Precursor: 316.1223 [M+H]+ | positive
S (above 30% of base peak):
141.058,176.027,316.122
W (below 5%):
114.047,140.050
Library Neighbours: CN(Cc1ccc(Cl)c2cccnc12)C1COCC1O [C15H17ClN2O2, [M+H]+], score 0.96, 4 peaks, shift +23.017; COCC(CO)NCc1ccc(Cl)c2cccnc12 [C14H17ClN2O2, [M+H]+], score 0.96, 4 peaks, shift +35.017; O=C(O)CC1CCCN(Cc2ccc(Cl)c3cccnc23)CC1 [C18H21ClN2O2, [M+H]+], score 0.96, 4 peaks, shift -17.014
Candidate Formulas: C17H18ClN3O (+3.8 ppm), C11H19F2NO7 (+6.6 ppm), C11H17N5O6 (-9.1 ppm), C7H13F4N9O (-9.2 ppm); 39 CHNOPSFCl formulas within 10 ppm
Formula: C17H18ClN3O
Precursor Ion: C17H19ClN3O+
Fragments: 176.027 C10H7ClN+; 141.058 C10H7N+; 140.050 C10H6N+
Groups: lactam, tertiary amine, benzene ring, pyridine, piperidine, aryl chloride
Smiles: c1cc2cccnc2c(CN2CCCC3C(=O)NCC32)c1Cl
Instrument: Bruker timsTOF Pro 2
Collision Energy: 20/40/60 eV combined
Ccs: 167.4
